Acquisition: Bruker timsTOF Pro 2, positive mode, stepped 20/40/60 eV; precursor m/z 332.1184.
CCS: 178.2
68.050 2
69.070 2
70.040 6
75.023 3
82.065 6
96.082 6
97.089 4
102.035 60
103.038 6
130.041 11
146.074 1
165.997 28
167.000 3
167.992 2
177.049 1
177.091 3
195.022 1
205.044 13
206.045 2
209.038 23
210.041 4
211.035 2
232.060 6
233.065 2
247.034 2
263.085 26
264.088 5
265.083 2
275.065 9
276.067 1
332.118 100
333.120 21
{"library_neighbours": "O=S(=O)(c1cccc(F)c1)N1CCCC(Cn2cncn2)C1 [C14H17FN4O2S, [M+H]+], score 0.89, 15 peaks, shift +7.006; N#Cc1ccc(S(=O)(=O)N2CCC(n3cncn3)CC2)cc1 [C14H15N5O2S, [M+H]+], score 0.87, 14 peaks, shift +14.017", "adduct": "[M+H]+", "formula": "C15H17N5O2S", "smiles": "N1(S(=O)(=O)c2ccc(C#N)cc2)CCCC(Cn2cncn2)C1"}
